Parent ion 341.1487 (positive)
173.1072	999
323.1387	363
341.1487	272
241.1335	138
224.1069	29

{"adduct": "[M+H]+", "formula": "C19H20N2O4", "groups": "carboxylic acid; amide; benzene ring; furan", "smiles": "CCc1ccc(C2CC(c3ccco3)=NN2C(=O)CCC(=O)O)cc1", "instrument": "Orbitrap ID-X", "collision_energy": "NCE 15"}
